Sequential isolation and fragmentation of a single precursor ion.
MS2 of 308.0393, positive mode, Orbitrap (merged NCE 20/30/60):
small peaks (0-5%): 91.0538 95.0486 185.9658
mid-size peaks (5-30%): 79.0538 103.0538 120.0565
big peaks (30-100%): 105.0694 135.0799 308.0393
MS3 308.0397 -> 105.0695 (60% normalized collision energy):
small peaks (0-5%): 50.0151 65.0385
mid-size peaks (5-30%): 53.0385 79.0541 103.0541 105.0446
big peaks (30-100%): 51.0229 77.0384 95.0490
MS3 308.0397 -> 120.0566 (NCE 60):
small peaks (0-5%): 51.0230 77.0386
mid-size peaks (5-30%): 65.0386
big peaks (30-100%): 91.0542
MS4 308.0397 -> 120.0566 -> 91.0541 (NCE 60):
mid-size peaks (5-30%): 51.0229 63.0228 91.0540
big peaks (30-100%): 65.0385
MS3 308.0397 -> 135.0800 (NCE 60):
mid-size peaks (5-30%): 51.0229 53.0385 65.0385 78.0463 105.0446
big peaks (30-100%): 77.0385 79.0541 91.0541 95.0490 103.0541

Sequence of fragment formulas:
C13H15BrN3O+ -(C5H6BrN3O)-> C8H9+
C13H15BrN3O+ -(C7H9BrO)-> C6H6N3+
C13H15BrN3O+ -(C4H4BrN3)-> C9H11O+
1. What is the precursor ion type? [M+H]+
2. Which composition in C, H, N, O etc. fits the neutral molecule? C13H14BrN3O
3. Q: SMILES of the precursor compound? C(CNc1ncc(Br)cn1)c1cccc(OC)c1
4. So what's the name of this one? 5-bromo-N-[2-(3-methoxyphenyl)ethyl]pyrimidin-2-amine
